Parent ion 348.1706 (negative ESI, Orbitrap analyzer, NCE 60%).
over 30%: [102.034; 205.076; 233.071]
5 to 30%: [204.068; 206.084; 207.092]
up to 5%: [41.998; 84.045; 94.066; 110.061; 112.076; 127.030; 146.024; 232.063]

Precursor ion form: [M-H]-. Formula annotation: C21H23N3O2. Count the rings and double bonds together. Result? 12. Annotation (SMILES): c1cccc2c(NC(=O)N3CC(O)CCC3C)c(-c3ccccc3)[nH]c12.
